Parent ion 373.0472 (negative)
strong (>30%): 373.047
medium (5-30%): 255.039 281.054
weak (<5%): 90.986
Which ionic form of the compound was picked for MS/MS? [M-H]-
Possible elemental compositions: C11H18ClF2N4O2PS (0.0 ppm), C15H13F3N2O4S (-0.9 ppm), C10H20Cl2F3N2O3P (+1.1 ppm), C10H16F2N4O5S2 (+3.9 ppm); 93 CHNOPSFCl formulas within 5 ppm
Molecular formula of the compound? C15H13F3N2O4S
Structure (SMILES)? c1c(C(=O)N2CCS(=O)(=O)CC2)c(=O)[nH]c2c(C(F)(F)F)cccc12
Identify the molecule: 4-[2-oxo-8-(trifluoromethyl)-1,2-dihydroquinoline-3-carbonyl]-1lambda6-thiomorpholine-1,1-dione
MS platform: Orbitrap ID-X
CE: NCE 20%
